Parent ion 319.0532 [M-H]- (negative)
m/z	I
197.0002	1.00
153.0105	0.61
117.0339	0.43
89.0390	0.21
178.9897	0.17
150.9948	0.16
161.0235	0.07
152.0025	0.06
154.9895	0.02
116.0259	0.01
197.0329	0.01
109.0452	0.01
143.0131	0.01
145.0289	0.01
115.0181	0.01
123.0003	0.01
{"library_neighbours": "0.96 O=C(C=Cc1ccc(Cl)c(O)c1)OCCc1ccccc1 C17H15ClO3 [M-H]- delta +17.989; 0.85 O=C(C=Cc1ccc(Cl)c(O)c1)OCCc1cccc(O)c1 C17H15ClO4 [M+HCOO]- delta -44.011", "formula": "C17H14ClFO3", "fragments": "197.0002 C9H6ClO3-; 178.9897 C9H4ClO2-; 153.0105 C8H6ClO-; 117.0339 C8H5O-; 89.0390 C7H5-", "name": "(E)-4-FLUOROPHENETHYL 3-(4-CHLORO-3-HYDROXYPHENYL)ACRYLATE", "smiles": "O=C(C=Cc1ccc(Cl)c(O)c1)OCCc1ccc(F)cc1", "instrument": "Orbitrap ID-X", "collision_energy": "NCE 60%"}
